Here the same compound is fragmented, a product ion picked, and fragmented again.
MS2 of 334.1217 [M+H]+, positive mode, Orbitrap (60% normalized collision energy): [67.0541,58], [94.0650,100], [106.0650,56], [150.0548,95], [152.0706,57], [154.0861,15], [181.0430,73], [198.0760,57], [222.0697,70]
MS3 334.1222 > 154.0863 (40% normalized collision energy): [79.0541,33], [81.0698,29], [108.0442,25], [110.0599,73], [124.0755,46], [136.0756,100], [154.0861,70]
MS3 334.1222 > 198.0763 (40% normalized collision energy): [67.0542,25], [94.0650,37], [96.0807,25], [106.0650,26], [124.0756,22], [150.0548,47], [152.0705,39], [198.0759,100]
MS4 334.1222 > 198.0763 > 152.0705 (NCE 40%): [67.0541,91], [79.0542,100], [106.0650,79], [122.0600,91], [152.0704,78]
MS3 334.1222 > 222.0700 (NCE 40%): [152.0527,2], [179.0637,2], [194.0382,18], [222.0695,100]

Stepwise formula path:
C16H20N3O3S+ -(C8H8N2OS)-> C8H12NO2+
C16H20N3O3S+ -(C6H8O2)-> C10H12N3OS+
Formula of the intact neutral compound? C16H19N3O3S. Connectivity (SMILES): O=C(Nc1nc2c(s1)CCCC2)c1coc(C2CCOCC2)n1.
